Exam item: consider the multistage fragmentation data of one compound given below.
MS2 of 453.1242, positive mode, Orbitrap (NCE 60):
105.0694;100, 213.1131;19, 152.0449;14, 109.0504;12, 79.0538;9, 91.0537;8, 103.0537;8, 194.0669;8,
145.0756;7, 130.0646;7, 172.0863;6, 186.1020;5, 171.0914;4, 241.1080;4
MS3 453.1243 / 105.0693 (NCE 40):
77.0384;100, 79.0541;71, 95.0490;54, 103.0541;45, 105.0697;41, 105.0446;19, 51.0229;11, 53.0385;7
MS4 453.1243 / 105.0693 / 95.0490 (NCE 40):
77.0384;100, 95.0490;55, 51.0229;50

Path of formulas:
C22H19ClFN6O2+, minus C14H10ClFN6O2 gives C8H9+
ADDUCT	[M+H]+
FORMULA	C22H18ClFN6O2
SMILES	Cn1c(=O)c2c(n(C)c1=O)n1c(-c3c(F)cccc3Cl)nnc1n2CCc1ccccc1
